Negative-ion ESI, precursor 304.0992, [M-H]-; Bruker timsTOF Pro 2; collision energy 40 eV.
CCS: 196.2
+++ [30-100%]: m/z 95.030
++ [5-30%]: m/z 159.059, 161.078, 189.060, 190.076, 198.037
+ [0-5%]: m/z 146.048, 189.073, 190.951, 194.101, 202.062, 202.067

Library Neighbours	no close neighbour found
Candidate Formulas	C16H16FNO4 (+0.5 ppm), C11H19F4NO2S (-2.6 ppm), C17H17F2NS (+4.9 ppm); 45 CHNOPSFCl formulas within 10 ppm
Formula	C16H16FNO4
Smiles	CCN(C(=O)c1cc(C(=O)O)co1)C(C)c1ccc(F)cc1
